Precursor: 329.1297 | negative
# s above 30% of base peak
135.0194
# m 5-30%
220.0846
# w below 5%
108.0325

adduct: [M-H]-
formula: C18H19FN2O3
fragments: 220.0846 C11H12N2O3-; 135.0194 C6H3N2O2-; 108.0325 C5H4N2O-
smiles: O=C(Nc1ccc(=O)n(Cc2cccc(F)c2)c1)C1CCCOC1
instrument: Orbitrap ID-X
collision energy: NCE 45%
